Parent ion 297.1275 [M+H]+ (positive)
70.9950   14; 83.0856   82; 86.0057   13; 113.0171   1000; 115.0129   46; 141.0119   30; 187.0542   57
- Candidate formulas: C14H20N2O3S (+2.6 ppm), C19H17FO2 (-3.5 ppm), C10H20N2O8 (-5.9 ppm); 32 CHNOPSFCl formulas within 10 ppm
- Identify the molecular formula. C14H20N2O3S
- Determine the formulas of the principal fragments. 187.0542 C7H11N2O2S+; 113.0171 C4H5N2S+; 83.0856 C6H11+
- How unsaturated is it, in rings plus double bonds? 6
- Which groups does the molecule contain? ester; amide; thiazole
- Write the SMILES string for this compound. CCOC(=O)Cc1csc(NC(=O)CC2CCCC2)n1
- Which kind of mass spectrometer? Bruker timsTOF Pro 2
- Which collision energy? 40 eV
- CCS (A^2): 175.2
